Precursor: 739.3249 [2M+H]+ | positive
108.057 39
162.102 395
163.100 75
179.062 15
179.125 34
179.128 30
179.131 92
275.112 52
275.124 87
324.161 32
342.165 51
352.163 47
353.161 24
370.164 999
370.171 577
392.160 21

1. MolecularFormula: C19H20FN5O2
2. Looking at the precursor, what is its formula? C38H41F2N10O4+
3. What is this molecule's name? 7-fluoro-2-oxo-N-[1-(pyridazin-3-yl)piperidin-3-yl]-1,2,3,4-tetrahydroquinoline-4-carboxamide
4. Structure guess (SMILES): O=C1CC(C(=O)NC2CCCN(c3cccnn3)C2)c2ccc(F)cc2N1
5. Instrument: Bruker timsTOF Pro 2
6. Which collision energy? 60 eV
7. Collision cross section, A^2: 253.5
